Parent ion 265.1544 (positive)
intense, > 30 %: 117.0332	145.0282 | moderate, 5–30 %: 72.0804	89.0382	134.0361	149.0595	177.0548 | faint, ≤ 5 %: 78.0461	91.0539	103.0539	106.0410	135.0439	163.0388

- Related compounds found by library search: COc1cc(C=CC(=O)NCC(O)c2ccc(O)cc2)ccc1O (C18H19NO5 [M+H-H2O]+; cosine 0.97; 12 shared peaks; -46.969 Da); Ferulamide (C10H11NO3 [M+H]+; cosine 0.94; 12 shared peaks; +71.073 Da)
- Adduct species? [M+H]+
- Formula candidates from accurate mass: C14H20N2O3 (-1.0 ppm), C9H21ClN6O (+2.2 ppm), C8H21N6O2P (+2.9 ppm); 6 CHNOPSFCl formulas within 5 ppm
- Assigned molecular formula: C14H20N2O3
- Metabolite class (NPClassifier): Alkaloids / Ornithine alkaloids
- Which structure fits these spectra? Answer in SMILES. COc1cc(C=CC(=O)NCCCCN)ccc1O
- Any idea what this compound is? Feruloylputrescine
- Predominant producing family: Solanaceae
- MS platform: Orbitrap ID-X
- Collision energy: NCE 60
